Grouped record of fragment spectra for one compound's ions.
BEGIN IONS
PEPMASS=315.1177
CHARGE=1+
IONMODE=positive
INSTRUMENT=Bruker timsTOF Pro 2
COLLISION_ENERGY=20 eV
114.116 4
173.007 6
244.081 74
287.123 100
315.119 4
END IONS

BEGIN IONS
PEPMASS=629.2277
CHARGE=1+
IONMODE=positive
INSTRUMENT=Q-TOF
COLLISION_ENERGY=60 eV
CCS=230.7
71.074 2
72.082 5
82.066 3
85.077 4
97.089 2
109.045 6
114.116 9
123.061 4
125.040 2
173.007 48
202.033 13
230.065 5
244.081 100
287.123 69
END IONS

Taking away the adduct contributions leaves 314.1104 from 315.1177 as [M+H]+; 314.1102 from 629.2277 as [2M+H]+.
Q: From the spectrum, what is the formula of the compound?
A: C14H19FN2O3S
Q: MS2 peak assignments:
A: from the [2M+H]+ precursor, 244.081 C11H15FNO2S+, 230.065 C10H13FNO2S+, 202.033 C8H9FNO2S+, 114.116 C6H14N2+, 72.082 C4H10N+
Q: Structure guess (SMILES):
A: CCC1C(=O)NCCCN1S(=O)(=O)c1c(C)cccc1F
Q: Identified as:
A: (3S)-3-ethyl-4-(2-fluoro-6-methylbenzenesulfonyl)-1,4-diazepan-2-one
